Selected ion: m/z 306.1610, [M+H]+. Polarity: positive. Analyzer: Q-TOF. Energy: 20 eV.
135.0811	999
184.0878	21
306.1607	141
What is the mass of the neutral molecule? 305.1528. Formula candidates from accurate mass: C7H22F2N7O2P (-1.1 ppm), C13H24ClF4N (+1.3 ppm), C19H19N3O (+3.0 ppm), C11H20F5N3O (+3.5 ppm), C10H22F3N3O4 (-8.2 ppm); 21 CHNOPSFCl formulas within 10 ppm. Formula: C19H19N3O. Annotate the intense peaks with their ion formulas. 135.0811 C9H11O+. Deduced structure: COc1ccc(CNc2ccc(-c3ccccc3)nn2)cc1C.
